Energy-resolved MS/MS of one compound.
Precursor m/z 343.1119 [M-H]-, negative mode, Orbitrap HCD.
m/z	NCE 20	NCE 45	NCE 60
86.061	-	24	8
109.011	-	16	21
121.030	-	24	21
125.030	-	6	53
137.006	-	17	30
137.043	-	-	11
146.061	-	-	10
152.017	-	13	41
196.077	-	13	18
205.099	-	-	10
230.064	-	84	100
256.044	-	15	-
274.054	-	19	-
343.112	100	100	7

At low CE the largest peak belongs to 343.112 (C18H19N2O3S-); by high CE, 230.064 (C13H12NOS-) is largest.
fragments	256.044 C14H10NO2S-, 230.064 C13H12NOS-, 152.017 C7H6NOS-, 137.006 C7H5OS-, 125.030 C6H7NS-, 109.011 C6H5S-, 86.061 C4H8NO-
formula	C18H20N2O3S
smiles	Cc1sc(NC(=O)c2ccccc2)c(C(=O)N2CCOCC2)c1C
name	N-[4,5-dimethyl-3-(4-morpholinylcarbonyl)-2-thienyl]benzamide
